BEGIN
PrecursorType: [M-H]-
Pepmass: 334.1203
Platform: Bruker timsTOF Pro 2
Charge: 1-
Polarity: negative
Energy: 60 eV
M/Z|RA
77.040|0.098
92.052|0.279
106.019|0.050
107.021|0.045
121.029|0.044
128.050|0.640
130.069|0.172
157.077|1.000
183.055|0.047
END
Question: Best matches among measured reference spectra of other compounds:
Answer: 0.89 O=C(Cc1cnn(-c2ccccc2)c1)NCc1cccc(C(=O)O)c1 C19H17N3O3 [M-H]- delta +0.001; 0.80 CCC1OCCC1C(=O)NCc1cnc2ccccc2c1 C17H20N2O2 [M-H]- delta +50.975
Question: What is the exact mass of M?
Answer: 335.1270
Question: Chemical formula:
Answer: C19H17N3O3
Question: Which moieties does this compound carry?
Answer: carboxylic acid; amide; benzene ring; pyrazole
Question: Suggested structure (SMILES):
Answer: O=C(Cc1cnn(-c2ccccc2)c1)NCc1ccc(C(=O)O)cc1
